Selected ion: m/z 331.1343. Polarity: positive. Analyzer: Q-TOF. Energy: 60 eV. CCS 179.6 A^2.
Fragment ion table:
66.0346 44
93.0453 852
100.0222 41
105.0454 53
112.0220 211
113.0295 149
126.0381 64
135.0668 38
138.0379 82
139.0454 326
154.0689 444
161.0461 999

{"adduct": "[M+H]+", "formula": "C15H18N6OS", "name": "1-[2-(4-methyl-1,3-thiazol-2-yl)butan-2-yl]-3-{[1,2,4]triazolo[4,3-a]pyridin-3-yl}urea", "smiles": "c1(C)csc(C(C)(CC)NC(=O)Nc2nnc3ccccn23)n1"}
